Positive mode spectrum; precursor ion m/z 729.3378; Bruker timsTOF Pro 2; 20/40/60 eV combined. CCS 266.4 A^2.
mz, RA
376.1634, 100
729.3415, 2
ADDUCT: [2M+Na]+
FORMULA: C20H23N3O3
FRAGMENTS: 376.1634 C20H23N3NaO3+
